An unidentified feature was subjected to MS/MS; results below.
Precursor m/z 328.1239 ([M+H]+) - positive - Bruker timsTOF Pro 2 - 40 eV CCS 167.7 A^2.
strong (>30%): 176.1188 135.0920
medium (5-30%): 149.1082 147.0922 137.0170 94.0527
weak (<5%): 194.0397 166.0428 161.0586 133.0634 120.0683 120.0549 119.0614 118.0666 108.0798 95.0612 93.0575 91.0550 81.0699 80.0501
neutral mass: 327.1154
fragments: 176.1188 C10H14N3+; 147.0922 C9H11N2+; 137.0170 C6H5N2S+; 135.0920 C8H11N2+; 94.0527 C5H6N2+
formula: C16H17N5OS
rdbe: 11
groups: tertiary amine, thiophene, imidazole
smiles: c1cc(-c2noc(CN3CCc4c(ncn4C4CC4)C3)n2)cs1
